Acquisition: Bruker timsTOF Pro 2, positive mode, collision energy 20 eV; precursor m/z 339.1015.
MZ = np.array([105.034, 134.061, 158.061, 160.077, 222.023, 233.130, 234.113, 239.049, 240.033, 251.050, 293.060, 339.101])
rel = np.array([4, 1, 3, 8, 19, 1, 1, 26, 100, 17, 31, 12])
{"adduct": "[M+H]+", "formula": "C15H18N2O5S", "smiles": "CCOC(=O)CCNS(=O)(=O)c1nc(C)oc1-c1ccccc1"}
